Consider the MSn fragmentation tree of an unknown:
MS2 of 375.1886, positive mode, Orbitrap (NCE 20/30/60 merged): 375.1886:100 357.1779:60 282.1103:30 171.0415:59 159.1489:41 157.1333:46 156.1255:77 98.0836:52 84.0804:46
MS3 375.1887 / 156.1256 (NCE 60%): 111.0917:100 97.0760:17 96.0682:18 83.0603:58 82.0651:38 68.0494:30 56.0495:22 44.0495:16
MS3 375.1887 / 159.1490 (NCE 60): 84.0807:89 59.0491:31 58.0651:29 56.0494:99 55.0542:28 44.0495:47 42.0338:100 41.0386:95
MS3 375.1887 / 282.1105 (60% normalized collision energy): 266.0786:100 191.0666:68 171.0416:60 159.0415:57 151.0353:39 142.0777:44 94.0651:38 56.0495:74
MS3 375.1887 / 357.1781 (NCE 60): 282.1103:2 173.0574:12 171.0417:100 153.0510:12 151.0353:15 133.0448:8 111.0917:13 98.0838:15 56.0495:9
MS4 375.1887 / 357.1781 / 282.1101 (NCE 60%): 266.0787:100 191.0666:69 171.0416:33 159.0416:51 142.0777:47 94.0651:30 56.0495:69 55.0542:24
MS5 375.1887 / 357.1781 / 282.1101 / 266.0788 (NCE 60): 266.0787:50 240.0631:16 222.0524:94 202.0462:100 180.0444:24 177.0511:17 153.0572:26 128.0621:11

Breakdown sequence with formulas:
C18H26F3N2O3+, minus C10H10F3O2 gives C8H16N2O+
C18H26F3N2O3+, minus C10H7F3O2 gives C8H19N2O+
C18H26F3N2O3+, minus C3H11NO2 gives C15H15F3NO+
C18H26F3N2O3+, minus H2O gives C18H24F3N2O2+, minus C3H9NO gives C15H15F3NO+, minus CH4 gives C14H11F3NO+
Question: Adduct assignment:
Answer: [M+H]+
Question: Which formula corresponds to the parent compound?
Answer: C18H25F3N2O3
Question: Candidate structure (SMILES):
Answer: CC(O)CN1CCN(C(=O)C(C)(O)c2ccccc2C(F)(F)F)CC1C
